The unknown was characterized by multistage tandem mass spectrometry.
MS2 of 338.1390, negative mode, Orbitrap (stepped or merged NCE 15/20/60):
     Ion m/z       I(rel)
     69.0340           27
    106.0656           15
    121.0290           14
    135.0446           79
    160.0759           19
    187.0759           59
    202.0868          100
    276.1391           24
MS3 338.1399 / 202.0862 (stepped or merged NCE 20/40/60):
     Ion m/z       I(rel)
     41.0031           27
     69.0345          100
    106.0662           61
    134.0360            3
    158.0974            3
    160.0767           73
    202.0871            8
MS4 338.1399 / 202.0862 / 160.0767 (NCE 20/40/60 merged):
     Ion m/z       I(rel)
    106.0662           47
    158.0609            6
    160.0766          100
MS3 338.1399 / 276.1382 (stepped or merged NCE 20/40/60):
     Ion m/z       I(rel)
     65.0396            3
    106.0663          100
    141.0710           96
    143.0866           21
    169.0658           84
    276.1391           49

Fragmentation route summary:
C20H20NO4-, minus C8H8O2 gives C12H12NO2-, minus C2H2O gives C10H10NO-
Q: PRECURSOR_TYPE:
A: [M-H]-
Q: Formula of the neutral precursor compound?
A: C20H21NO4
Q: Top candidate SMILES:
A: Cc1ccc(NC(=O)CCCC(=O)OCC(=O)c2ccccc2)cc1
Q: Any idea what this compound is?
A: 2-Oxo-2-phenylethyl 5-oxo-5-(4-toluidino)pentanoate
